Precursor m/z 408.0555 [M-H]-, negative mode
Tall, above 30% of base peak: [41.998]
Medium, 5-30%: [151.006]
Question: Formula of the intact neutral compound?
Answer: C21H13ClFN3O3
Question: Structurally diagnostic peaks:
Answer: 41.998 = cyanate
Question: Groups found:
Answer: ketone, benzene ring, pyridine, aryl fluoride, aryl chloride
Question: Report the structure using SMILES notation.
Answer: O=C(Cn1cccc(-c2nc(-c3ccccc3Cl)no2)c1=O)c1ccc(F)cc1
Question: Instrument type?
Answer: Orbitrap ID-X
Question: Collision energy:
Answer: NCE 60%
